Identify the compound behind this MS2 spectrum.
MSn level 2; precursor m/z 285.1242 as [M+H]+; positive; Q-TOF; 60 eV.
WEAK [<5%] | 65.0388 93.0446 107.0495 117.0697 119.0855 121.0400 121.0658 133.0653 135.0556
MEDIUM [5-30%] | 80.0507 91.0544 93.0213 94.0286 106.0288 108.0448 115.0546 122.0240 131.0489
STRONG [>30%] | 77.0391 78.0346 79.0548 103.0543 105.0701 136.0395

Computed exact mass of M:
284.1161
Formula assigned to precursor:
C16H17N2O3+
Formula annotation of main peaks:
105.0701 C8H9+, 78.0346 C5H4N+, 77.0391 C6H5+
What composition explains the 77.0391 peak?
C6H5+
Determine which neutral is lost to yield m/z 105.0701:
C8H8N2O3
Which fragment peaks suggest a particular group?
91.0544 = benzyl/tropylium; 77.0391 = phenyl
Formula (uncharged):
C16H16N2O3
Unsaturation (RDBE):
10
Structural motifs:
amide; methoxy; benzene ring; pyridine
What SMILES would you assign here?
COc1ncccc1C(=O)NC1COc2ccccc2C1
